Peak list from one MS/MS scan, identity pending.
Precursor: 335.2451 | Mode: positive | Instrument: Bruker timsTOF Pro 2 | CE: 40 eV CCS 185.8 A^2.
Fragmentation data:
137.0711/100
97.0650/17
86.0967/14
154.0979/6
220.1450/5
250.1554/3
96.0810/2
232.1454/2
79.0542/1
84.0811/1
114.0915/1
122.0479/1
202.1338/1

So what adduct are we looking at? [M+H]+
Based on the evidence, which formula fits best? C18H30N4O2
Inferred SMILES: c1(C(=O)NCC2(N3CCCCC3)CCOCC2)cc(C(C)C)[nH]n1
